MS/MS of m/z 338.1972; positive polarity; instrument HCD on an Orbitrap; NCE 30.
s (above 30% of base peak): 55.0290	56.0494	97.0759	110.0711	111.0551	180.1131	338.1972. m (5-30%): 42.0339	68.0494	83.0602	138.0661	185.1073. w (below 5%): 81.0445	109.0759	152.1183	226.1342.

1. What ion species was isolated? [M+H]+
2. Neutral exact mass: 337.1903
3. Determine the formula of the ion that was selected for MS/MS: C19H24N5O+
4. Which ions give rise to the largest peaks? 180.1131 C9H14N3O+; 111.0551 C5H7N2O+; 110.0711 C5H8N3+; 97.0759 C5H9N2+; 56.0494 C3H6N+
5. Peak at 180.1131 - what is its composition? C9H14N3O+
6. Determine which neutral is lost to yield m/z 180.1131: C10H10N2
7. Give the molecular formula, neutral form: C19H23N5O
8. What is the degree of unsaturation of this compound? 11
9. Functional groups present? tertiary amine; benzene ring; imidazole
10. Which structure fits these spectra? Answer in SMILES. c12ccccc1nc(C1CC1)n2C1CN(Cc2nc(C(C)C)no2)C1
